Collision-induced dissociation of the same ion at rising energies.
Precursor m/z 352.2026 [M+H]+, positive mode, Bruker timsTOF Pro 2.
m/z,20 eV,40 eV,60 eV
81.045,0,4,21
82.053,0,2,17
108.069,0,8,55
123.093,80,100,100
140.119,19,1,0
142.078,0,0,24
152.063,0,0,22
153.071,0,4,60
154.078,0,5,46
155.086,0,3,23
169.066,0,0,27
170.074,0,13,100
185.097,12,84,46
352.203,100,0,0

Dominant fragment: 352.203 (C21H26N3O2+) at low energy, 123.093 (C7H11N2+) at high energy.
FORMULA	C21H25N3O2
SMILES	COc1ccc2cc(C(C)C(=O)NC(c3ncc[nH]3)C(C)C)ccc2c1
